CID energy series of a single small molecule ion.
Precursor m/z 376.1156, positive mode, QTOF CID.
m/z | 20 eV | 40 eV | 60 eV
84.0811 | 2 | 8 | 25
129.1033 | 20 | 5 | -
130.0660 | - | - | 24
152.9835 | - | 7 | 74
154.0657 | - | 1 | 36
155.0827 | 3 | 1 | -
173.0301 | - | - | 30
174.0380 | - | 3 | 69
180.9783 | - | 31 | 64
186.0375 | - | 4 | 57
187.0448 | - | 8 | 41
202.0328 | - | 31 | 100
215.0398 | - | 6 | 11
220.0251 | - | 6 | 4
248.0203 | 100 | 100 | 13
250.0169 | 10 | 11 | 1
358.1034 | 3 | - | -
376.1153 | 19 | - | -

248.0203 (C12H10NOS2+) is most intense at low collision energy but is overtaken by 202.0328 (C11H8NOS+) at high collision energy.
1. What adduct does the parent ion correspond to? [M+H]+
2. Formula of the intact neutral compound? C18H21N3O2S2
3. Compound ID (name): N-(2-oxoazepan-3-yl)-2-(1H-pyrrol-1-yl)-4H,5H,7H-thieno[2,3-c]thiopyran-3-carboxamide
4. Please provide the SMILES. O=C(NC1CCCCNC1=O)c1c(-n2cccc2)sc2c1CCSC2
